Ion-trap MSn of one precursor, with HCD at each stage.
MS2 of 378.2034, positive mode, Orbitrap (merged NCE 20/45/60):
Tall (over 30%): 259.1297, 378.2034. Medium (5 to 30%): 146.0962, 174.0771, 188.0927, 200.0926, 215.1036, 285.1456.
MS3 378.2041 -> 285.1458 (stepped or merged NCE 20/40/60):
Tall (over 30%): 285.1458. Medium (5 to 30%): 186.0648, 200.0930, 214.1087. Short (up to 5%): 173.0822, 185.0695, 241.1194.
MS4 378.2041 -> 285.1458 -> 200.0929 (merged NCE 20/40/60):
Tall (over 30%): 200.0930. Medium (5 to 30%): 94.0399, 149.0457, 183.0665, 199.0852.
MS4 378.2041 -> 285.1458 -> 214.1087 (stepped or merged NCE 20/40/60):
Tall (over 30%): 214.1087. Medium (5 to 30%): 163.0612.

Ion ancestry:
C20H24N7O+ -(C6H7N)-> C14H17N6O+ -(C4H7NO)-> C10H10N5+
C20H24N7O+ -(C6H7N)-> C14H17N6O+ -(C3H5NO)-> C11H12N5+
{"adduct": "[M+H]+", "formula": "C20H23N7O", "smiles": "c1ccc(N2CCN(c3nc(N4CCOCC4)c4nccnc4n3)CC2)cc1"}
